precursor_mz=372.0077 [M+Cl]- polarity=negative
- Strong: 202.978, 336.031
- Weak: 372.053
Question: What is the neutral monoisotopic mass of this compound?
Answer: 337.0385
Question: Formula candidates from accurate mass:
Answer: C15H13Cl2N3O2 (-0.5 ppm), C8H13Cl2N9S (-2.6 ppm), C13H8F5NO4 (+2.8 ppm), C19H12FNS2 (-3.6 ppm), C9H7F4N7OS (+4.2 ppm); 50 CHNOPSFCl formulas within 5 ppm
Question: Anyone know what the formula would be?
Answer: C15H13Cl2N3O2
Question: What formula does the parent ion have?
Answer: C15H13Cl3N3O2-
Question: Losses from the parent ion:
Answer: ClH (hydrogen chloride) to 336.031
Question: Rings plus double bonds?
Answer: 10
Question: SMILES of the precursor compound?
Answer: Cc1cccc(NC(=O)NNC(=O)c2ccc(Cl)c(Cl)c2)c1
Question: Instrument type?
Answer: Orbitrap ID-X
Question: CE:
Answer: NCE 15
